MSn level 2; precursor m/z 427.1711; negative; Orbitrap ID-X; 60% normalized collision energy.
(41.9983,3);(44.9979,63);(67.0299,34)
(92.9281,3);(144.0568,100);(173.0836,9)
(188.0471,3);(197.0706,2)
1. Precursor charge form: [M+HCOO]-
2. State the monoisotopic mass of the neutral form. 382.1729
3. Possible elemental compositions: C17H21F3N6O (0.0 ppm), C15H26N8S2 (+1.9 ppm), C14H23ClN10O (-4.1 ppm); 42 CHNOPSFCl formulas within 5 ppm
4. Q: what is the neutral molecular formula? C17H21F3N6O
5. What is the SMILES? O=C(NCc1ccnc(-n2ccnc2)c1)NCC1CCN(CC(F)(F)F)C1
